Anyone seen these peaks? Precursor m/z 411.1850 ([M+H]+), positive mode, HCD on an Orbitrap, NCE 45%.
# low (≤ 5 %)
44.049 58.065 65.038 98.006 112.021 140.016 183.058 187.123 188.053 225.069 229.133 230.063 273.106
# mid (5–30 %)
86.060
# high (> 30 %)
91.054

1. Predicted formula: C22H26N4O2S
2. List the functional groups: amide, benzene ring, morpholine, pyrazole, thiazole
3. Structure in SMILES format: Cc1nn(Cc2ccccc2)c(C)c1C1COCCN1C(=O)CCc1cncs1
